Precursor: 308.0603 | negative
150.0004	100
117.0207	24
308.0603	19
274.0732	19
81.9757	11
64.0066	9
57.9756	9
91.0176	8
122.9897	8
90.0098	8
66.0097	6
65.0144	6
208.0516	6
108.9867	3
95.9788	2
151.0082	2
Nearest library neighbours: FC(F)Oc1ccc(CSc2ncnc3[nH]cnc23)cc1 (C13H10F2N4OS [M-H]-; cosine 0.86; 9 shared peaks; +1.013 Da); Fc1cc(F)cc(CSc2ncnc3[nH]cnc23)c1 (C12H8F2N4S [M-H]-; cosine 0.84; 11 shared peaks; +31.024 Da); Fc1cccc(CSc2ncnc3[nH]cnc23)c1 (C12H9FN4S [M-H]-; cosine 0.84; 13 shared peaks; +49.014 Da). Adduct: [M-H]-. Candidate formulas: C14H13ClFN3O2 (-1.5 ppm), C15H11N5OS (-2.8 ppm), C10H14F2N3O4P (-4.6 ppm); 28 CHNOPSFCl formulas within 5 ppm. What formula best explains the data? C15H11N5OS. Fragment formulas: 150.0004 C5H2N4S-; 117.0207 C5HN4-. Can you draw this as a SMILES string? Oc1cc(CSc2ncnc3nc[nH]c23)c2ccccc2n1. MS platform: Orbitrap ID-X, MSn scans merged into one pseudo-MS2. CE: merged NCE 20/40/45/60.
